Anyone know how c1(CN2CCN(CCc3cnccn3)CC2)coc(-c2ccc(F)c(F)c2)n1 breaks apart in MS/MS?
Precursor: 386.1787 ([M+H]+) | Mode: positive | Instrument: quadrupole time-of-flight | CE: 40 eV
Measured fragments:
98.0844:100 292.1265:33
139.0359:5 97.0768:5
83.0613:4 249.0844:4
194.0425:3 208.0576:3
141.0153:3 166.0464:2
277.1030:2 235.0692:2
